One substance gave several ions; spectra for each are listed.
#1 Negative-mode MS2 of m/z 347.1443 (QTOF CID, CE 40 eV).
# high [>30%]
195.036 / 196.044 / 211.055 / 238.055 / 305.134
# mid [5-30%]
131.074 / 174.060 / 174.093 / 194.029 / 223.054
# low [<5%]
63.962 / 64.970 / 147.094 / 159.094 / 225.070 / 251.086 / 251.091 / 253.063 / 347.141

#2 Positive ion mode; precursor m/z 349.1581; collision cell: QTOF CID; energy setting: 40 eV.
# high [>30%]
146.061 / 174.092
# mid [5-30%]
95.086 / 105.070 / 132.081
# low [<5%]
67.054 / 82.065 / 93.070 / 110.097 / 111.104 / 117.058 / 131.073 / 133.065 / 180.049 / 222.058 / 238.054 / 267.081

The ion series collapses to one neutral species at 348.1516 from 347.1443 as [M-H]-; 348.1508 from 349.1581 as [M+H]+.
What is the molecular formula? C18H24N2O3S
What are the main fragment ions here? from the [M-H]- precursor, 305.134 C16H21N2O2S-; 238.055 C11H12NO3S-; 196.044 C9H10NO2S-; 195.036 C9H9NO2S-; 174.093 C11H12NO-
Structural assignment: CC(=O)N1CCCc2ccc(S(=O)(=O)NCC3CC=CCC3)cc21
